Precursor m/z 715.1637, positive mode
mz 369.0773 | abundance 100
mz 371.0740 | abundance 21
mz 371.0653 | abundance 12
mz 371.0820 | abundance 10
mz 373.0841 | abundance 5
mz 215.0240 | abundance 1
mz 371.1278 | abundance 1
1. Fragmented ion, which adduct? [2M+Na]+
2. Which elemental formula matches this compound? C18H16ClFN2O2
3. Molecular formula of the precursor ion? C36H32Cl2F2N4NaO4+
4. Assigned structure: NC(=O)C1CC(F)CN1C(=O)c1cc(-c2ccccc2)ccc1Cl
5. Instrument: Bruker timsTOF Pro 2
6. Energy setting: 40 eV
7. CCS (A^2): 256.3
